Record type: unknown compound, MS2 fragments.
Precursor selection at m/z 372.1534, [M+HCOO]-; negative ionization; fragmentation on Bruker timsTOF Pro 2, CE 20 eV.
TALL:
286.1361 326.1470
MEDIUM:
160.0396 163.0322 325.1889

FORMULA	C16H20F3N3O
SMILES	C1C(N)C12CCC(NC(=O)Cc1cnccc1C(F)(F)F)CC2
